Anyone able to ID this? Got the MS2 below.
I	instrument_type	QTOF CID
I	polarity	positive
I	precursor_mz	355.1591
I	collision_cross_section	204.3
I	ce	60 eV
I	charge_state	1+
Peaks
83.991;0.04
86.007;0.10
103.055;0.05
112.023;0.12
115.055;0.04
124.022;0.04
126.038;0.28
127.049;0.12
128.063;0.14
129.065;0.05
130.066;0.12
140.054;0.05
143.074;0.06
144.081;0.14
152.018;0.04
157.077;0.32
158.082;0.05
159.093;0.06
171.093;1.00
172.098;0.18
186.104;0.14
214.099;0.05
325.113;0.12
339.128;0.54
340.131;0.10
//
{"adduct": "[M+H]+", "formula": "C19H22N4OS", "smiles": "Cn1nccc1-c1ccc(CNC(=O)c2cnc(C(C)(C)C)s2)cc1", "name": "2-tert-butyl-N-{[4-(1-methyl-1H-pyrazol-5-yl)phenyl]methyl}-1,3-thiazole-5-carboxamide"}
